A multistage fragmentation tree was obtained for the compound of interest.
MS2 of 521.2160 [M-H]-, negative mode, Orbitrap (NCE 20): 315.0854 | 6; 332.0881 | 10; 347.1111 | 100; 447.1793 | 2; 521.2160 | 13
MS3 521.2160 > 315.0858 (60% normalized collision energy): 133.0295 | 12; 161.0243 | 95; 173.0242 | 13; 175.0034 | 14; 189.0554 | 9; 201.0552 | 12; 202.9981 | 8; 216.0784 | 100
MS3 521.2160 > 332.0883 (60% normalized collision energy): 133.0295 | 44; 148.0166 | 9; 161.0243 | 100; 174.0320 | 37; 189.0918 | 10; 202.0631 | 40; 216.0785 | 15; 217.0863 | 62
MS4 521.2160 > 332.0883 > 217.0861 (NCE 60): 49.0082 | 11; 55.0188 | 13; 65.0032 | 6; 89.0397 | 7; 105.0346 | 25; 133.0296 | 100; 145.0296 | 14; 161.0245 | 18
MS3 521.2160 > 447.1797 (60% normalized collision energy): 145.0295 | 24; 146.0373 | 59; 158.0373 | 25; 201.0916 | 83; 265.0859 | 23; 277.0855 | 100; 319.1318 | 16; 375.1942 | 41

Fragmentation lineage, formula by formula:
C30H33O8- -(C13H18O2)-> C17H15O6-
C30H33O8- -(C13H17O)-> C17H16O7- -(C4H3O4)-> C13H13O3-
C30H33O8- -(C3H6O2)-> C27H27O6-
formula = C30H34O8
class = Benzenediols
smiles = COC(=O)C1(Cc2ccc(O)c(CC=C(C)C)c2)OC(=O)C(OC)=C1c1cc(O)c(O)c(CC=C(C)C)c1
